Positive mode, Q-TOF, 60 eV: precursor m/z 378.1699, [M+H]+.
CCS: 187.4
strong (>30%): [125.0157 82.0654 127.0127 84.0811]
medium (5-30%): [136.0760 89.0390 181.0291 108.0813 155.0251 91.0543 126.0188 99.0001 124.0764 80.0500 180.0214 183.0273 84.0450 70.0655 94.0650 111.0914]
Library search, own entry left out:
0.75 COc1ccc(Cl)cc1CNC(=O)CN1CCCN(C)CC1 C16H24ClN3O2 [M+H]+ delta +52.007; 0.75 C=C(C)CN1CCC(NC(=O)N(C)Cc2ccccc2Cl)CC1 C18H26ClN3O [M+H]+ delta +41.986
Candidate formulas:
C23H23NO4 (-0.2 ppm), C18H24ClN5O2 (+2.0 ppm), C16H28NO7P (+6.1 ppm); 85 CHNOPSFCl formulas within 10 ppm
Molecular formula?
C18H24ClN5O2
Deduce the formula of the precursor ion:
C18H25ClN5O2+
Moieties:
amide; methoxy; secondary amine; benzene ring; piperidine; aryl chloride
Propose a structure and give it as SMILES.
C(c1cc(Cl)ccc1OC)N(C)C(=O)c1nnn(C2CCNCC2)c1C
